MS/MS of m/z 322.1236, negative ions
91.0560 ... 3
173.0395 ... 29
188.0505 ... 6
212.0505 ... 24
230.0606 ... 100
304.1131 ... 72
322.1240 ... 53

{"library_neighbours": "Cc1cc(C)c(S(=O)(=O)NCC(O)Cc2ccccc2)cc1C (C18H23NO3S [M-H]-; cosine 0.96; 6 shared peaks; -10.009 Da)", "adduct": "[M-H]-", "formula": "C15H21N3O3S", "precursor_ion": "C15H20N3O3S-", "fragments": "304.1131 C15H18N3O2S-; 230.0606 C8H12N3O3S-; 212.0505 C8H10N3O2S-", "neutral_losses": "H2O (water) to 304.1131, C7H8 (toluene) to 230.0606", "smiles": "Cc1nn(C)c(C)c1S(=O)(=O)NCC(O)Cc1ccccc1", "instrument": "Bruker timsTOF Pro 2", "collision_energy": "20 eV", "ccs": "177.0"}
